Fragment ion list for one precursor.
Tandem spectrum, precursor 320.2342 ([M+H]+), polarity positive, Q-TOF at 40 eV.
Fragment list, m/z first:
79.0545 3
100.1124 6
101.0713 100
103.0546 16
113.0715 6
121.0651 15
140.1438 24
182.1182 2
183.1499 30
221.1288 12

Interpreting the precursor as [M+H]+ gives M = 320.2342 - 1.0073, i.e. 319.2269 Da.
How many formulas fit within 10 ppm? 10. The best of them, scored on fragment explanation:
C15H30FN3O3 -0.6 ppm, 78%
C18H29N3O2 +3.0 ppm, 100%
C11H26FN9O +7.8 ppm, 79%
The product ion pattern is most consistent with C18H29N3O2 (mass error +3.0 ppm, RDBE 6).
Annotated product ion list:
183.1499 C10H19N2O+, loss of C8H11NO
140.1438 C9H18N+, loss of C9H12N2O2
121.0651 C8H9O+, loss of C10H21N3O
103.0546 C8H7+, loss of C10H23N3O2
101.0713 C4H9N2O+, loss of C14H21NO
Substructure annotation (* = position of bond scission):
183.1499 *C(=O)NCC(C)N1CCC(C)CC1
140.1438 *CC(C)N1CCC(C)CC1
121.0651 *C(CO)c1ccccc1
103.0546 *CC(*)c1ccccc1
Compound: c1cccc(C(CO)NC(=O)NCC(C)N2CCC(C)CC2)c1; Formula: C18H29N3O2
Record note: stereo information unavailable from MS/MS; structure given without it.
